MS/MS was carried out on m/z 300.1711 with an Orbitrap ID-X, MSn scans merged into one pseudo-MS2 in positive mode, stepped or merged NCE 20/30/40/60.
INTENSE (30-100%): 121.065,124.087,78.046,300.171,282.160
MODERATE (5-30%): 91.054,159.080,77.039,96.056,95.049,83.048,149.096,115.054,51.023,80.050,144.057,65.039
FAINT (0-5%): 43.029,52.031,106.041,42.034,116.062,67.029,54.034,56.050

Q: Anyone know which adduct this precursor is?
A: [M+H]+
Q: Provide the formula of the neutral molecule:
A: C17H21N3O2
Q: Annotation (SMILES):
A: COc1ccc(CC(C)C(=O)Nc2cc(C3CC3)[nH]n2)cc1
